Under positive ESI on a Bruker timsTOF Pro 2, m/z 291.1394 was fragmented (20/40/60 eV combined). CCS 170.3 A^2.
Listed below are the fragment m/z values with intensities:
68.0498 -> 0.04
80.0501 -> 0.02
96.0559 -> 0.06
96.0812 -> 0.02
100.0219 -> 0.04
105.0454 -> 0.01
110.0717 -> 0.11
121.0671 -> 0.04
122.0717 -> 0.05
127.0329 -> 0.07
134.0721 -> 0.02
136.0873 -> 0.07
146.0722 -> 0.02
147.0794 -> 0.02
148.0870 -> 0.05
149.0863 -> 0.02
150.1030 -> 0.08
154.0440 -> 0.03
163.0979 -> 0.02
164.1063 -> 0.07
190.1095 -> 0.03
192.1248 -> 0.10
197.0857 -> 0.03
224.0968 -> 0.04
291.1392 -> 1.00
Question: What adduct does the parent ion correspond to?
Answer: [M+H]+
Question: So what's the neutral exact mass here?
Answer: 290.1314
Question: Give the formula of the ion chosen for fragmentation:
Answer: C13H19N6S+
Question: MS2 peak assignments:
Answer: 164.1063 C8H12N4+, 150.1030 C8H12N3+, 110.0717 C5H8N3+
Question: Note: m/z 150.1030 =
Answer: C8H12N3+
Question: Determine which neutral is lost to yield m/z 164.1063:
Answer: C5H7N2S
Question: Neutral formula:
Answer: C13H18N6S
Question: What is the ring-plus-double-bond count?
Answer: 8
Question: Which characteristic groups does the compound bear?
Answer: aniline nitrogen, piperidine, pyrazole
Question: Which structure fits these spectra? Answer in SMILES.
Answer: Nc1cc(C2CCN(c3nc(C4CC4)ns3)CC2)n[nH]1
